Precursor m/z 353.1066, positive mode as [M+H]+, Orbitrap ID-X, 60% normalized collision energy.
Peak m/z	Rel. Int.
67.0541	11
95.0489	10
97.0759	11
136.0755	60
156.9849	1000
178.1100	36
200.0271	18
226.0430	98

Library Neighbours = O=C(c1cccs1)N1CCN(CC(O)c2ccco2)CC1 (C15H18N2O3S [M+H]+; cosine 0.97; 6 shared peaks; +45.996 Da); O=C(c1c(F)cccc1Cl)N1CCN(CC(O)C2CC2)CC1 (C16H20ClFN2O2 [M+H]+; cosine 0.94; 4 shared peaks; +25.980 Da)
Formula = C17H18ClFN2O3
Fragments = 226.0430 C11H10ClFNO+; 178.1100 C10H14N2O+; 156.9849 C7H3ClFO+; 136.0755 C8H10NO+
Rdbe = 9
Smiles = O=C(c1c(F)cccc1Cl)N1CCN(CC(O)c2ccco2)CC1
